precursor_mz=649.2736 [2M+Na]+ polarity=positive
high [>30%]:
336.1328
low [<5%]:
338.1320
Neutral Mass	313.1426
Formula	C17H19N3O3
Fragments	336.1328 C17H19N3NaO3+
Instrument	Bruker timsTOF Pro 2
Collision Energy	stepped 20/40/60 eV
Ccs	252.2
